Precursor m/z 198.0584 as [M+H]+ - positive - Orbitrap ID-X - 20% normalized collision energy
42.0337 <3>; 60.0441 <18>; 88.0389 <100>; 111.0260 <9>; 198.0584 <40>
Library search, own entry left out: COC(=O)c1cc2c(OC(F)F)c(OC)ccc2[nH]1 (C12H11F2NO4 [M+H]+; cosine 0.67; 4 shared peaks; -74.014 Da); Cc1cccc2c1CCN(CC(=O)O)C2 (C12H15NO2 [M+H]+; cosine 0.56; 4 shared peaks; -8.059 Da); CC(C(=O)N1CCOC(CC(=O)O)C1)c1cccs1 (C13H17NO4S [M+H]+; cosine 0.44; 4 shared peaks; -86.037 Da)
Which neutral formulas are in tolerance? C9H11NO2S (+0.4 ppm), C7H5F2N5 (-0.9 ppm), C4H12ClN5S (+4.7 ppm)
Which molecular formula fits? C9H11NO2S
Which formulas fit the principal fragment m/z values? 111.0260 C6H7S+, 88.0389 C3H6NO2+, 60.0441 C2H6NO+, 42.0337 C2H4N+
How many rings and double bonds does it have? 5
Inferred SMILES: O=C(O)CN1CCc2sccc2C1
